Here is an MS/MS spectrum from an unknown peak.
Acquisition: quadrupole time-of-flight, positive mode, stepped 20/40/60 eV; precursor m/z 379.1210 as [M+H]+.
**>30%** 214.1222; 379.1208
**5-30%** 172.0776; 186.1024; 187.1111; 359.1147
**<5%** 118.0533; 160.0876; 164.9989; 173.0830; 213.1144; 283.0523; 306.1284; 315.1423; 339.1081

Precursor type [M+H]+; M(neutral) = 379.1210 - 1.0073 = 378.1137 Da.
Accurate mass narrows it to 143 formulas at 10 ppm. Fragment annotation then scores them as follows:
C15H18F4N4OS -0.1 ppm, 100%
C11H17F2N8O3P +2.1 ppm, 100%
C18H17F3N4S +3.0 ppm, 100%
Equal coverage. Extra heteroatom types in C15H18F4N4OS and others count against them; C18H17F3N4S stands (+3.0 ppm, RDBE 11).
Can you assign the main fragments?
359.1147 C18H17F2N4S+, loss of hydrogen fluoride (FH)
214.1222 C12H14N4+, loss of C6H4F3S
187.1111 C11H13N3+, loss of C7H5F3NS
186.1024 C11H12N3+, loss of C7H6F3NS
173.0830 C9H9N4+, loss of C9H9F3S
164.9989 C6H4F3S+, loss of C12H14N4
Output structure FC(F)(F)c1cc(CNc2ccc(-c3nnc4n3CCCC4)cc2)cs1, formula C18H17F3N4S.
